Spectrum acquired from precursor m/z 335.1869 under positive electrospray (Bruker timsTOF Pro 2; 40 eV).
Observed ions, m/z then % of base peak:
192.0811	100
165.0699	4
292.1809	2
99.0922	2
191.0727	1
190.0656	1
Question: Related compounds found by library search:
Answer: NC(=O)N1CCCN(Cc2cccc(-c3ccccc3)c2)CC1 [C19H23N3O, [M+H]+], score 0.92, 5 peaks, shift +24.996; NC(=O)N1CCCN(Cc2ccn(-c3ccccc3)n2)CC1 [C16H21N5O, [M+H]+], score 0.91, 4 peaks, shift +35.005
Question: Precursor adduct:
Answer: [M+H]+
Question: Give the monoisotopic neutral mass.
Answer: 334.1794
Question: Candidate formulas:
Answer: C20H22N4O (+0.8 ppm), C20H30S2 (+2.2 ppm), C17H28F2O2S (+5.4 ppm), C14H24F2N4O3 (-6.1 ppm), C16H28ClFN2O2 (-8.1 ppm); 33 CHNOPSFCl formulas within 10 ppm
Question: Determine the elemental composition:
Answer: C20H22N4O
Question: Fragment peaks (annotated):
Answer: 192.0811 C14H10N+, 165.0699 C13H9+
Question: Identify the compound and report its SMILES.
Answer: N#Cc1ccccc1-c1ccc(CN2CCCN(C(N)=O)CC2)cc1
